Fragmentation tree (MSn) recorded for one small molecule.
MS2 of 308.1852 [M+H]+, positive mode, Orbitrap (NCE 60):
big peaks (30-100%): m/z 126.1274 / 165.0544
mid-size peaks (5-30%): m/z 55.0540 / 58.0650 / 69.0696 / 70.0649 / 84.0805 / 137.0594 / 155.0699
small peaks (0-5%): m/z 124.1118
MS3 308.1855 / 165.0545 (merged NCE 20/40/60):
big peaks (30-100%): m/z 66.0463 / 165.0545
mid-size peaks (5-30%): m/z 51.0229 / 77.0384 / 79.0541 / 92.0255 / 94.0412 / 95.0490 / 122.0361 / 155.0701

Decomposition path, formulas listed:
C17H26NO4+, minus C8H17NO gives C9H9O3+
{"formula": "C17H25NO4", "smiles": "N1(CC(C)OC(=O)c2ccc(OC)c(OC)c2)CCCCC1", "name": "1-methyl-2-(1-piperidinyl)ethyl 3,4-dimethoxybenzoate"}
